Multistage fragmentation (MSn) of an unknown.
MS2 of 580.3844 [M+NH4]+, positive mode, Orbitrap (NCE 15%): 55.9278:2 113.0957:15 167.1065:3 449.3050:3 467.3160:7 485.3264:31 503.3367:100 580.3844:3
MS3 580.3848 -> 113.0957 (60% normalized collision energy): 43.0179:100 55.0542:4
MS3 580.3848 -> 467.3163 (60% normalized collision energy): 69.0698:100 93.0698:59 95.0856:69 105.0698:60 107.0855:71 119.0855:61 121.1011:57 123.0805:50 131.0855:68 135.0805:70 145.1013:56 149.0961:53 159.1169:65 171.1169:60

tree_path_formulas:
C32H54NO8+ -(C25H41NO7)-> C7H13O+
C32H54NO8+ -(C2H11NO4)-> C30H43O4+
formula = C32H50O8
class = Lipids and lipid-like molecules > Steroids and steroid derivatives > Cucurbitacins
np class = Terpenoids > Triterpenoids
smiles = CC(=O)OC(C)(C)CCC(=O)C(C)(O)C1C(O)CC2(C)C3CC=C4C(CC(O)C(O)C4(C)C)C3(C)C(=O)CC12C
name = Cucurbitacin IIa
